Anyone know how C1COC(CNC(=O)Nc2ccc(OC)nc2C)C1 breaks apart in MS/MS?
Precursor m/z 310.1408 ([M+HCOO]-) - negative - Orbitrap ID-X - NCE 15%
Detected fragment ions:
[44.9977, 100],[137.0717, 11] C7H9N2O-,[264.1355, 49] C13H18N3O3-
